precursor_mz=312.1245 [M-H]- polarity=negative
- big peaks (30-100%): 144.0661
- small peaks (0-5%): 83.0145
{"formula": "C18H19NO4", "smiles": "O=C(O)CC1COCCN1C(=O)Cc1ccc2ccccc2c1", "instrument": "Bruker timsTOF Pro 2", "collision_energy": "20 eV", "ccs": "184.6"}
